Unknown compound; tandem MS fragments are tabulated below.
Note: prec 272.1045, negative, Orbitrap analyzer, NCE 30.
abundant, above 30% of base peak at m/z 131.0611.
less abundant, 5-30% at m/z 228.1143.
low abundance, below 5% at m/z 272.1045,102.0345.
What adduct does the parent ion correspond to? [M-H]-
What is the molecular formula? C14H15N3O3
In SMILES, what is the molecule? Cn1nc(C(=O)N2CCC(C(=O)O)C2)c2ccccc21
